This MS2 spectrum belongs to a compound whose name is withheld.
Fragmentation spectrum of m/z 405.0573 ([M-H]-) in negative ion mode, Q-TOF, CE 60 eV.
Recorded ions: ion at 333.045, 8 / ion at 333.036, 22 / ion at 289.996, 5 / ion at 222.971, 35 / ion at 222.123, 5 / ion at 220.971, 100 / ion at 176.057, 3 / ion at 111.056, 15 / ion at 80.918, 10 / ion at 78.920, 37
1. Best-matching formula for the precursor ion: C17H18BrN4O3-
2. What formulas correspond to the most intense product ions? 333.036 C14H14BrN4O-, 220.971 C9H6BrN2-, 78.920 Br-
3. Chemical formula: C17H19BrN4O3
4. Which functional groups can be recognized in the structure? amide, carbamate, benzene ring, piperazine, pyrazole, aryl bromide
5. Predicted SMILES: CCOC(=O)N1CCN(C(=O)c2cc(-c3ccc(Br)cc3)n[nH]2)CC1
